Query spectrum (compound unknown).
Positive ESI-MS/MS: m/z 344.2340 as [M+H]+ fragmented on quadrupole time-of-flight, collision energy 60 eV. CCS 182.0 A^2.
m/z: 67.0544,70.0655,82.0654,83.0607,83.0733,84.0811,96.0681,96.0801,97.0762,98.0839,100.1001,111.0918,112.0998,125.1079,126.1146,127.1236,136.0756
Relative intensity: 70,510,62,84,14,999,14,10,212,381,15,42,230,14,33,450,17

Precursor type [M+H]+; M(neutral) = 344.2340 - 1.0073 = 343.2267 Da.
Accurate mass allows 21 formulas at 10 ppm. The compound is C20H29N3O2 (+2.2 ppm, 8 rings plus double bonds).
Explained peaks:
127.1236 C7H15N2+, loss of C13H15NO2
112.0998 C6H12N2+, loss of C14H18NO2
98.0839 C5H10N2+, loss of C15H20NO2
84.0811 C5H10N+, loss of C15H20N2O2
70.0655 C4H8N+, loss of C16H22N2O2
Parts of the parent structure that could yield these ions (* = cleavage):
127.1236 *CCN1CCN(C)CC1
112.0998 *CN1CCN(C)CC1
98.0839 *N1CCN(C)CC1
84.0811 *CCN(C)CC*
What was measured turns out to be CN1CCN(CCOc2ccccc2NC(=O)CC2C=CCC2)CC1, i.e. C20H29N3O2.
Isomers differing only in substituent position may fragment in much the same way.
